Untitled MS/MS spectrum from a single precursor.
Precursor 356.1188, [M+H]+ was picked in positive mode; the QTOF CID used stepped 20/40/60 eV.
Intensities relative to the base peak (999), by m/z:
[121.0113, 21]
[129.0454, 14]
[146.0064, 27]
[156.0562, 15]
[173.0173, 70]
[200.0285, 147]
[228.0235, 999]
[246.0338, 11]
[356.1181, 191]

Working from [M+H]+: M = 356.1188 - 1.0073 = 355.1115 Da.
At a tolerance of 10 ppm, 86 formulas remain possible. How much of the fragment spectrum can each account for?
C12H20F2N3O5P +1.9 ppm, 96%
C9H19ClFN9OS +2.6 ppm, 90%
C11H16F3N5O5 +3.3 ppm, 96%
C17H17N5O2S +3.5 ppm, 100%
C16H19ClFN3O3 +4.6 ppm, 96%
The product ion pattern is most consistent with C17H17N5O2S (mass error +3.5 ppm, RDBE 12).
Can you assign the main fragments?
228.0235 C11H6N3OS+, loss of C6H12N2O
200.0285 C10H6N3S+, loss of C7H12N2O2
We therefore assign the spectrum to NC(=O)CC1CCN(C(=O)c2cnn3c(-c4cccs4)ccnc23)C1, a compound of formula C17H17N5O2S.
Record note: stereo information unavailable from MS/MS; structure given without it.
